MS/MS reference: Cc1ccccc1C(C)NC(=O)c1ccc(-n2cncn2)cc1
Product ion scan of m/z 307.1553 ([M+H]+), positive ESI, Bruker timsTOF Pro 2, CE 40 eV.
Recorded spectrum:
Faint (below 5%)	91.0544 [C7H7+]	92.0504 [C6H6N+]	103.0182 [C7H3O+]	104.0501 [C7H6N+]	106.0661	120.0454 [C7H6NO+]	120.0811 [C8H10N+]	129.0456 [C8H5N2+]	145.0399
Moderate (5-30%)	119.0611	145.0643 [C10H9O+]	146.0719 [C8H8N3+]	215.0936 [C11H11N4O+]	307.1568 [C18H19N4O+]
Intense (above 30% of base peak)	189.0782 [C9H9N4O+]
Collision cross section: 192.0
